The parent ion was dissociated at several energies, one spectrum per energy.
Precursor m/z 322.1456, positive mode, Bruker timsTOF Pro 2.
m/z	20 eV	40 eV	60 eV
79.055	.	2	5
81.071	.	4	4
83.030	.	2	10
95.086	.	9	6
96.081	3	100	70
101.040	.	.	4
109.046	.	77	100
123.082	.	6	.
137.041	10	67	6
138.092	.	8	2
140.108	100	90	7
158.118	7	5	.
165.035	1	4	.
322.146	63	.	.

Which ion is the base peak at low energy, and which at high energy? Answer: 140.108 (C8H14NO+) and 109.046 (C7H6F+), respectively.
So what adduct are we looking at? [M+H]+
Give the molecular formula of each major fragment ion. 140.108 C8H14NO+; 137.041 C8H6FO+; 109.046 C7H6F+; 96.081 C6H10N+; 83.030 C5H4F+
Which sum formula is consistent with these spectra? C17H20FNO4
Structure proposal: O=C(C1Cc2cc(F)ccc2O1)N1CCCC(CCC(=O)O)C1
